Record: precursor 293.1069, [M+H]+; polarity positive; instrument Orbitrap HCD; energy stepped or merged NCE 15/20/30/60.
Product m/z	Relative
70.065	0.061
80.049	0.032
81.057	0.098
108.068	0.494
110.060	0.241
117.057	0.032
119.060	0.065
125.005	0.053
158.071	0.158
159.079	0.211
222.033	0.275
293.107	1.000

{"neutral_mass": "292.0994", "candidate_formulas": "C13H16N4O2S (+0.8 ppm), C8H19F2N2O5P (-1.2 ppm), C21H12N2 (-1.5 ppm), C10H17FN4O3S (-3.1 ppm); 19 CHNOPSFCl formulas within 5 ppm", "formula": "C13H16N4O2S", "fragments": "222.033 C9H8N3O2S+, 159.079 C9H9N3+, 158.071 C9H8N3+", "smiles": "Cc1ccnc(-n2cc(S(=O)(=O)NC3(C)CC3)cn2)c1"}
